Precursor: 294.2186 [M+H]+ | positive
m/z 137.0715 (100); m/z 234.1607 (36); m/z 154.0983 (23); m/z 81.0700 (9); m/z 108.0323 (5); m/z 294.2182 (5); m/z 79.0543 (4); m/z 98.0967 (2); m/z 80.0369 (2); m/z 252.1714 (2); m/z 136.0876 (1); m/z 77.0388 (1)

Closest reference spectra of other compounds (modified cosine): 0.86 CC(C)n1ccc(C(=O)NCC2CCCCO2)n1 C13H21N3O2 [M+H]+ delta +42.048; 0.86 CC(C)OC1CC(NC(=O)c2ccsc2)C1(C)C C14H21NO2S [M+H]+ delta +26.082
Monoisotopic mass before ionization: 293.2103
Formulas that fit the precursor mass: C13H28FN3O3 (-0.5 ppm), C16H27N3O2 (+3.4 ppm), C11H28ClN7 (+6.3 ppm), C9H24FN9O (+8.7 ppm), C11H25F2N7 (-9.0 ppm); 9 CHNOPSFCl formulas within 10 ppm
Which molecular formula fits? C16H27N3O2
Q: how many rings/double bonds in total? 5
functional_groups: amide, pyrazole
2D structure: C(=O)(NC1CCC(OC(C)C)CC1)c1cc(CCC)n[nH]1
Compound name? N-[4-(propan-2-yloxy)cyclohexyl]-3-propyl-1H-pyrazole-5-carboxamide
Instrument: Bruker timsTOF Pro 2
Energy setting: stepped 20/40/60 eV
Collision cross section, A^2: 173.6
